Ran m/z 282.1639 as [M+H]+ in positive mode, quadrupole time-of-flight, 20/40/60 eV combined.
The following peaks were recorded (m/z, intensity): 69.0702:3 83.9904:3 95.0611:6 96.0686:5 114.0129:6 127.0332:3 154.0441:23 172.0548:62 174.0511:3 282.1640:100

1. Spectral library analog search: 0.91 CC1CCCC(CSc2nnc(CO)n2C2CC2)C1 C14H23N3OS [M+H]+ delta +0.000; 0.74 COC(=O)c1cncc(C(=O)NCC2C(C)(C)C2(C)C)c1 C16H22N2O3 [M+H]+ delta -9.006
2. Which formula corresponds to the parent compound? C14H23N3OS
3. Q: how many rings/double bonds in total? 5
4. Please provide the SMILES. OCc1nnc(SCC2CCCCCC2)n1C1CC1
